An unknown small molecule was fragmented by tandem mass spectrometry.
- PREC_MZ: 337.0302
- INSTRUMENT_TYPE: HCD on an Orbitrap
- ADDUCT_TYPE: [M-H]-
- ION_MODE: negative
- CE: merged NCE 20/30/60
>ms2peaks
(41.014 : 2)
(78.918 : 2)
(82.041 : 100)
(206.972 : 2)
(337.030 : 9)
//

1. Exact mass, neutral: 338.0378
2. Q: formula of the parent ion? C13H14BrN4O2-
3. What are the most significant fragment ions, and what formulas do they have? 82.041 C3H4N3-
4. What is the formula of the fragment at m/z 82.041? C3H4N3-
5. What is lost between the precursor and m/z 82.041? C10H10BrNO2
6. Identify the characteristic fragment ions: 78.918 = bromide
7. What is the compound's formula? C13H15BrN4O2
8. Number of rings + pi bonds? 8
9. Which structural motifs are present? amide; methoxy; benzene ring; aryl bromide
10. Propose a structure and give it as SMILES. c1(OC)cc(Br)cc(C(=O)NCCn2cnnc2C)c1
